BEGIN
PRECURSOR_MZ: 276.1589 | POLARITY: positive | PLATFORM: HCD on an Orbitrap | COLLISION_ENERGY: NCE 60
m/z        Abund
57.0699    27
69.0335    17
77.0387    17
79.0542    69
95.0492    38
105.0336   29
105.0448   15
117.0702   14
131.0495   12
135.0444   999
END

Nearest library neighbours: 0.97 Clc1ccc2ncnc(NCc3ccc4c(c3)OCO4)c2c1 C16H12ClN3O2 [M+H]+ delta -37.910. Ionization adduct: [M+H]+. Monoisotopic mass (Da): 275.1521. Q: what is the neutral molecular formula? C16H21NO3. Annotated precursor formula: C16H22NO3+. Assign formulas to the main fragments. 135.0444 C8H7O2+, 95.0492 C6H7O+, 79.0542 C6H7+. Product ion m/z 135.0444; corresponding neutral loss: C8H15NO. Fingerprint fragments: 135.0444 = methylenedioxybenzyl or methoxybenzoyl, 57.0699 = butyl cation. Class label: Organoheterocyclic compounds / Benzodioxoles. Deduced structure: CC(C)CNC(=O)C=CCCc1ccc2c(c1)OCO2. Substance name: 4,5-Dihydropiperlonguminine. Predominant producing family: Piperaceae.
